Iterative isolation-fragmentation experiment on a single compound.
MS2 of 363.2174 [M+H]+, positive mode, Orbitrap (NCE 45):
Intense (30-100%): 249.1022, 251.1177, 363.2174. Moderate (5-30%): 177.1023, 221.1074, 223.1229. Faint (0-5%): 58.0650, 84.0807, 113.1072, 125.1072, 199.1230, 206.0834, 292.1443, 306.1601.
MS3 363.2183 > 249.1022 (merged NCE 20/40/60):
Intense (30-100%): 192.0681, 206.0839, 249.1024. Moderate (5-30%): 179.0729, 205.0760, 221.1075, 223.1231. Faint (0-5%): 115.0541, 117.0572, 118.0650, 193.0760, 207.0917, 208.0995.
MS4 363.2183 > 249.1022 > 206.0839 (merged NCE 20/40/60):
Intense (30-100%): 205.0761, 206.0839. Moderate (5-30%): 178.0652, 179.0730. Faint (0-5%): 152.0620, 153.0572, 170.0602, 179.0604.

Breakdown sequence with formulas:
C22H27N4O+ -(C6H14N2)-> C16H13N2O+ -(C2H3O)-> C14H10N2+
formula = C22H26N4O
name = 1-[2-(4-ETHYLPHENYL)IMIDAZO[1,2-A]PYRIDINE-6-CARBONYL]-4-METHYL-1,4-DIAZEPANE
smiles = CCc1ccc(-c2cn3cc(C(=O)N4CCCN(C)CC4)ccc3n2)cc1
